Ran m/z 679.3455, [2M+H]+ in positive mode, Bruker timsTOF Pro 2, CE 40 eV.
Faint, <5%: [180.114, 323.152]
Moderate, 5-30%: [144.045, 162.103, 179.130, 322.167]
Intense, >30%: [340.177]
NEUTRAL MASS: 339.1695
FORMULA: C18H21N5O2
SMILES: Cn1cnnc1C1CC(O)C(CNC(=O)c2cc3ccccn3c2)C1
